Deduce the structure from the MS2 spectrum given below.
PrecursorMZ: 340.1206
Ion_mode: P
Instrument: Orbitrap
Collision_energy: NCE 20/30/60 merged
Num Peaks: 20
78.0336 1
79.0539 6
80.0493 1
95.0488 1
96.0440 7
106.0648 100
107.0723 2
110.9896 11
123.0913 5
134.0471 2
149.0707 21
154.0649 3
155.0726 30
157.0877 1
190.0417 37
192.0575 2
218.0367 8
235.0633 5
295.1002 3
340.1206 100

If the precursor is [M+H]+, then M = 340.1206 - 1.0073 = 339.1133 Da.
Mass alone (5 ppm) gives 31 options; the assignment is C19H18ClN3O, error -1.5 ppm, RDBE 12.
Peak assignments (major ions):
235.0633 C12H12ClN2O+, loss of C7H7N
218.0367 C12H9ClNO+, loss of C7H10N2
190.0417 C11H9ClN+, loss of C8H10N2O
155.0726 C11H9N+, loss of C8H10ClN2O
149.0707 C8H9N2O+, loss of C11H10ClN
106.0648 C7H8N+, loss of C12H11ClN2O
79.0539 C6H7+, loss of C13H12ClN3O
Interpreted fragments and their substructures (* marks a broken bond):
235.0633 *NC(=O)Cc1cccn1-c1cccc(Cl)c1
218.0367 *C(=O)Cc1cccn1-c1cccc(Cl)c1
190.0417 *Cc1cccn1-c1cccc(Cl)c1
155.0726 *Cc1cccn1-c1cccc(*)c1
The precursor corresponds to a C19H18ClN3O species with structure CC(NC(=O)Cc1cccn1-c1cccc(Cl)c1)c1cccnc1.
